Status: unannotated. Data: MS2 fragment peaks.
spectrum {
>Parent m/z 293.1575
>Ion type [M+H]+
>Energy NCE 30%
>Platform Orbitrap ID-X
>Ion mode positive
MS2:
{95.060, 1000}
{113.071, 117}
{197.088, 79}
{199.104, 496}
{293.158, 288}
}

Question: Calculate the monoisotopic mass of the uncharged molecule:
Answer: 292.1500
Question: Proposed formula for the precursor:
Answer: C15H19F2N4+
Question: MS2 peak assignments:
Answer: 199.104 C10H13F2N2+, 197.088 C10H11F2N2+, 95.060 C5H7N2+
Question: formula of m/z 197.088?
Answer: C10H11F2N2+
Question: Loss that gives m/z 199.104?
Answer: C5H6N2
Question: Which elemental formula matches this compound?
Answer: C15H18F2N4
Question: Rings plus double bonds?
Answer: 8
Question: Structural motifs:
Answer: tertiary amine, aniline nitrogen, benzene ring, piperazine, pyrazole, aryl fluoride
Question: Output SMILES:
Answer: Cc1cc(CN2CCN(c3cccc(F)c3F)CC2)n[nH]1
